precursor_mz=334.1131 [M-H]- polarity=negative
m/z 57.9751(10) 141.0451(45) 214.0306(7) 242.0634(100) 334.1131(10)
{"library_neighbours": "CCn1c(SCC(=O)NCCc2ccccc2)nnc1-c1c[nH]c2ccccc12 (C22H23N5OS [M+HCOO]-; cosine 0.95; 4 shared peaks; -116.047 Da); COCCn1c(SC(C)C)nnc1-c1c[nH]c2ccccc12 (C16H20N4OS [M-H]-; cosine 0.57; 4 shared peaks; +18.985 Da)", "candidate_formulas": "C18H17N5S (-0.3 ppm), C12H16F3N5O3 (-0.4 ppm), C12H24F3NO2S2 (+1.0 ppm), C19H23Cl2N (-1.1 ppm); 28 CHNOPSFCl formulas within 5 ppm", "formula": "C18H17N5S", "fragments": "242.0634 C12H10N4S-", "smiles": "CCn1c(SCc2cccnc2)nnc1-c1c[nH]c2ccccc12", "instrument": "Orbitrap ID-X", "collision_energy": "NCE 15/20/60 merged"}
